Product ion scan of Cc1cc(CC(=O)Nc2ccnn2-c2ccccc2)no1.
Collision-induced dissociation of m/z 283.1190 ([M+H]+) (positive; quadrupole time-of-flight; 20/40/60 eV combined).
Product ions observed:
| Ion m/z | intensity | annotation |
| --- | --- | --- |
| 106.0653 | 15 |  |
| 116.0499 | 18 |  |
| 117.0565 | 12 |  |
| 119.0609 | 19 |  |
| 131.0609 | 16 |  |
| 160.0874 | 62 | C9H10N3+ |
| 186.0668 | 100 | C10H8N3O+ |
| 283.1191 | 59 | C15H15N4O2+ |
